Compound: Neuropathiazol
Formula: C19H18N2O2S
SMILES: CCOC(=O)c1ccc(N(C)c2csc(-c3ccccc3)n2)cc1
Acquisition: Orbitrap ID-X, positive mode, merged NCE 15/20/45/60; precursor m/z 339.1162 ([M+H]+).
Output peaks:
strong (>30%): 339.1161
medium (5-30%): 91.0541 104.0493 130.0651 131.0729 148.0217 148.0393 149.0294 162.0373 163.0452 176.0709 193.0196
